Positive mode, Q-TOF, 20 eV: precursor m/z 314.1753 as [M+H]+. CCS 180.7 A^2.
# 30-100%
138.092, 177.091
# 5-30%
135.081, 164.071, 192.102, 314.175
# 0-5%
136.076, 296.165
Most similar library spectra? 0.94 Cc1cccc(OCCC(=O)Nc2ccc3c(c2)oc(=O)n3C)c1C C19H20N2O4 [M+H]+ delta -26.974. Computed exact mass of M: 313.1678. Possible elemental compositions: C19H23NO3 (+0.7 ppm), C11H27N3O5S (+2.8 ppm), C16H24FNO4 (-2.9 ppm); 27 CHNOPSFCl formulas within 10 ppm. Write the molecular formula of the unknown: C19H23NO3. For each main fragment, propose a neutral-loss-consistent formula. 296.165 C19H22NO2+, 192.102 C11H14NO2+, 177.091 C11H13O2+, 164.071 C9H10NO2+, 138.092 C8H12NO+, 135.081 C9H11O+. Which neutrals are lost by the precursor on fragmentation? H2O (water) to 296.165. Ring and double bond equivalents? 9. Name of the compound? 3-(2,4-dimethylphenoxy)-N-(2-ethyl-4-hydroxyphenyl)propanamide. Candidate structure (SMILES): CCc1cc(O)ccc1NC(=O)CCOc1ccc(C)cc1C.
